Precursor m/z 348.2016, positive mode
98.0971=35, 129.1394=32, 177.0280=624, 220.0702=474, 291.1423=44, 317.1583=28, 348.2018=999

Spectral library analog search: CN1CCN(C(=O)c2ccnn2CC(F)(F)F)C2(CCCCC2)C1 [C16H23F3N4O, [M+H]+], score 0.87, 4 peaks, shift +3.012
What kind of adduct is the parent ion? [M+H]+
Molecule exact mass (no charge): 347.1933
Formula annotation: C15H24F3N5O
Give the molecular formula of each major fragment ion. 291.1423 C12H18F3N4O+, 220.0702 C8H9F3N3O+, 177.0280 C6H4F3N2O+, 129.1394 C7H17N2+, 98.0971 C6H12N+
Count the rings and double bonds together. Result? 5
Molecular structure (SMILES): CN1CCN(CCNC(=O)c2cc(C(F)(F)F)nn2C)CC1(C)C
Which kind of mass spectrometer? Bruker timsTOF Pro 2
Collision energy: stepped 20/40/60 eV
CCS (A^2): 181.9
